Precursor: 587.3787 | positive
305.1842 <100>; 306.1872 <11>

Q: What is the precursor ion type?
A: [2M+Na]+
Q: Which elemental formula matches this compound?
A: C15H26N2O3
Q: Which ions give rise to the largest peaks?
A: 305.1842 C15H26N2NaO3+
Q: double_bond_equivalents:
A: 4
Q: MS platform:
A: Bruker timsTOF Pro 2
Q: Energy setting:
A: 20 eV
Q: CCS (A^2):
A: 240.5
